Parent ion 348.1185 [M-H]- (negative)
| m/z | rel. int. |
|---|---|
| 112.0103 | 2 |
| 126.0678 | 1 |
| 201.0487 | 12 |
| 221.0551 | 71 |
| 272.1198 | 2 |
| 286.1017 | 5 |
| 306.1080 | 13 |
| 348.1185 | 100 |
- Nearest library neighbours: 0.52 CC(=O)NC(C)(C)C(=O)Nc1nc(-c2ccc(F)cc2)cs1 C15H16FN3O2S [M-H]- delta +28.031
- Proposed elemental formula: C17H20FN3O2S
- Identify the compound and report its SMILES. CC(=O)NC(C)(C)C(=O)Nc1nc(C)c(Cc2ccccc2F)s1
- Which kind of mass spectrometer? Bruker timsTOF Pro 2
- Collision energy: 20 eV
- Collision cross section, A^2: 191.6
